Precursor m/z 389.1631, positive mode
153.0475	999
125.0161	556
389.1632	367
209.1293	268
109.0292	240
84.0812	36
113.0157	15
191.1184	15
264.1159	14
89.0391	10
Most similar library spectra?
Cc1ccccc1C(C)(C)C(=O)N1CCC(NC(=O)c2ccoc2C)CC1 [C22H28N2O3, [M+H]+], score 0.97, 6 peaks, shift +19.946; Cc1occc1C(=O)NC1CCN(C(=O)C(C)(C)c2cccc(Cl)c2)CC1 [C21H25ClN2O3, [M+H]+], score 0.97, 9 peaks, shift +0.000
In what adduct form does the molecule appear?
[M+H]+
Calc. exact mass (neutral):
388.1554
Which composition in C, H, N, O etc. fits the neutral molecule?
C21H25ClN2O3
Give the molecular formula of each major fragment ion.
209.1293 C11H17N2O2+, 153.0475 C9H10Cl+, 125.0161 C7H6Cl+
Functional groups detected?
amide; benzene ring; piperidine; furan; aryl chloride
Best-matching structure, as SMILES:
Cc1occc1C(=O)NC1CCN(C(=O)C(C)(C)c2ccc(Cl)cc2)CC1
Chemical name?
N-{1-[2-(4-chlorophenyl)-2-methylpropanoyl]piperidin-4-yl}-2-methylfuran-3-carboxamide
Which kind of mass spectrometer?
Bruker timsTOF Pro 2
CE:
stepped 20/40/60 eV
Collision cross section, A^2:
190.1
